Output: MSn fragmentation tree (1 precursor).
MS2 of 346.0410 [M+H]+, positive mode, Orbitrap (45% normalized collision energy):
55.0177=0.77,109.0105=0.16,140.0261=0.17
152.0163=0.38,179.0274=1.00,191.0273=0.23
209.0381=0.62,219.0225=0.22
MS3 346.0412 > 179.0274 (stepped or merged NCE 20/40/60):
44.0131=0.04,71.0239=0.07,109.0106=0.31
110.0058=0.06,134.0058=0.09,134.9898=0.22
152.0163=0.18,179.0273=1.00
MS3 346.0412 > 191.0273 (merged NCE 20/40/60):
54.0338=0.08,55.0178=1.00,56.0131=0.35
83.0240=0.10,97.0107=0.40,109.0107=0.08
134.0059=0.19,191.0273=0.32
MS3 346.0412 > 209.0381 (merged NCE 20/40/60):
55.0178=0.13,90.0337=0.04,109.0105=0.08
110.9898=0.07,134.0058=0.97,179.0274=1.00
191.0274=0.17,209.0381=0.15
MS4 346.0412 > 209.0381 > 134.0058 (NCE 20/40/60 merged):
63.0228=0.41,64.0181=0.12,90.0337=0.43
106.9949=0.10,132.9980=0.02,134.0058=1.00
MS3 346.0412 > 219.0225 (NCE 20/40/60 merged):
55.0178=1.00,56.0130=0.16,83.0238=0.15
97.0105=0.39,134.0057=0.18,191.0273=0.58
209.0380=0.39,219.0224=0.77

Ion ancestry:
C16H13ClN3O2S+ -(C8H6ClNO)-> C8H7N2OS+
C16H13ClN3O2S+ -(C7H6ClNO)-> C9H7N2OS+
C16H13ClN3O2S+ -(C6H6ClN)-> C10H7N2O2S+
Question: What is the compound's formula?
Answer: C16H12ClN3O2S
Question: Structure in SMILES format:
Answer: c1ccsc1-c1cc(=O)n(CC(=O)Nc2ccccc2Cl)cn1
